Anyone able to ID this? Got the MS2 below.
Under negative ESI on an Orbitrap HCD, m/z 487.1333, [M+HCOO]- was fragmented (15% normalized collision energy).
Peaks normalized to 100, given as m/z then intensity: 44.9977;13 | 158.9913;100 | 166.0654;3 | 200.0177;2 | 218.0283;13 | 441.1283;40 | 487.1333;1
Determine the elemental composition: C23H23FN2O4S. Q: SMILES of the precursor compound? C(C(O)CN(CCO)S(=O)(=O)c1ccc(F)cc1)n1c2ccccc2c2ccccc21.
